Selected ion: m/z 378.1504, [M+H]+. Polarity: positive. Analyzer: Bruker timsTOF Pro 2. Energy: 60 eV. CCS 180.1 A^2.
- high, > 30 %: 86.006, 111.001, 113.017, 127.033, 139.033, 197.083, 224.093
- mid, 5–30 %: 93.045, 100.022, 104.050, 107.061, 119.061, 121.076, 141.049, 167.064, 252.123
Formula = C19H19N7S
Smiles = c1ccc(-c2nnc3ccc(N4CCCN(c5nccs5)CC4)nn23)cc1
